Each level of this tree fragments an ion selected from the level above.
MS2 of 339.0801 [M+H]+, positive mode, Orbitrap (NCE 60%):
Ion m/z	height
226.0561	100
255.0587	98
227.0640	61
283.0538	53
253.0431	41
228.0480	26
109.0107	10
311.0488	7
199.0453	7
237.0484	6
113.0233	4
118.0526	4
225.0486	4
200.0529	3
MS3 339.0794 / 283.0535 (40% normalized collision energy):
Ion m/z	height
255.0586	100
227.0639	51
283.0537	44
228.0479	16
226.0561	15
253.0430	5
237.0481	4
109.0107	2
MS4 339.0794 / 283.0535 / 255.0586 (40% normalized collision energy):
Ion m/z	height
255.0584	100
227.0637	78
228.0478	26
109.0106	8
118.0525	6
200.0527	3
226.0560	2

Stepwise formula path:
C18H15N2O3S+, minus C3H4O gives C15H11N2O2S+, minus CO gives C14H11N2OS+
1. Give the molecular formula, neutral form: C18H14N2O3S
2. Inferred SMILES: O=C(Nc1ccc(-c2nc3ccccc3s2)cc1)C1=COCCO1
